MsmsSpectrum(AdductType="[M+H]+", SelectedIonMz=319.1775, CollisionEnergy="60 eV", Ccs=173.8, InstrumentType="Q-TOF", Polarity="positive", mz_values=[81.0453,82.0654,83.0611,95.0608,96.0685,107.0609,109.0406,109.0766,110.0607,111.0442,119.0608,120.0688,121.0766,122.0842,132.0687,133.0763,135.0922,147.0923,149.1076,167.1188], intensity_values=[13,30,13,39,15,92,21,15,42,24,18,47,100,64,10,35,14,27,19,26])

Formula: C16H22N4O3
Smiles: CCc1ncc(CNC(=O)C2CCCOC2c2nccn2C)o1
